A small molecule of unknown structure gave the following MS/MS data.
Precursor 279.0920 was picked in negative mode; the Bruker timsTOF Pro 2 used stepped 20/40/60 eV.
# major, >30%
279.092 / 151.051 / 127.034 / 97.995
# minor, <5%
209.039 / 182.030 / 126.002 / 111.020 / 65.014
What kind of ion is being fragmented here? [M-H]-. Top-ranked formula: C12H16N4O2S. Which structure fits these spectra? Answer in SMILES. CCNc1ncc(C(=O)N2CC3CC2(C(N)=O)C3)s1.
